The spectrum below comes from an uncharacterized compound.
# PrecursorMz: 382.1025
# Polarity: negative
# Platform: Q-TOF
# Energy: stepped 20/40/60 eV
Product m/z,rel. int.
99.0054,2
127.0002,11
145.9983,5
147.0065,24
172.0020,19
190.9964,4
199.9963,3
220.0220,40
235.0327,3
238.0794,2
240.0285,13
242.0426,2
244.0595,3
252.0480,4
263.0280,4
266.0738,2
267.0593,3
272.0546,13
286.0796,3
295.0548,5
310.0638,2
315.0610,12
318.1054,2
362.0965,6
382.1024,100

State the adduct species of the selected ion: [M-H]-. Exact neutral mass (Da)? 383.1093. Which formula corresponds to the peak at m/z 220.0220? C11H4F2NO2-. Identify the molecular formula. C17H16F3N3O4. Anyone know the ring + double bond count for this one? 10. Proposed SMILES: COC1CC(c2nc(C3CC3)no2)N(C(=O)c2cc(F)c(F)c(O)c2F)C1. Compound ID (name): 3-[(2R,4S)-2-(3-cyclopropyl-1,2,4-oxadiazol-5-yl)-4-methoxypyrrolidine-1-carbonyl]-2,5,6-trifluorophenol.
